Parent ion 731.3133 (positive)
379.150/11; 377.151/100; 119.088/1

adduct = [2M+Na]+
formula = C17H26N2O4S
fragments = 377.151 C17H26N2NaO4S+
name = 1-[4-(4,5-dimethyl-2-propoxybenzenesulfonyl)piperazin-1-yl]ethan-1-one
smiles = CCCOc1cc(C)c(C)cc1S(=O)(=O)N1CCN(C(C)=O)CC1
instrument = Bruker timsTOF Pro 2
collision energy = 60 eV
ccs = 266.8
